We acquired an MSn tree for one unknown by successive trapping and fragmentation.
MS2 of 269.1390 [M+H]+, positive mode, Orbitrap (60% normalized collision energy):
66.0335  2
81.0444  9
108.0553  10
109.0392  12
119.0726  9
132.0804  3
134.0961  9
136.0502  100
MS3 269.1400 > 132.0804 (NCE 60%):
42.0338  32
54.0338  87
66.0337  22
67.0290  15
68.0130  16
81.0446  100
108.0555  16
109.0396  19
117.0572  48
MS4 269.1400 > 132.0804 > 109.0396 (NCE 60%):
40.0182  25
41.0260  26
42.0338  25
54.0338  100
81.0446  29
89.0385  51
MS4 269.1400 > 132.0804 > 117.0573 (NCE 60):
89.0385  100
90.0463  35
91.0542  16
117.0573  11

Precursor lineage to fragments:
C15H17N4O+ -(C6H7N3O)-> C9H10N+ -(CH3)-> C8H7N+
Q: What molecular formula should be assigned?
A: C15H16N4O
Q: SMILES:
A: Cc1ccc2c(c1)CCN2C(=O)Nc1cnc(C)nc1
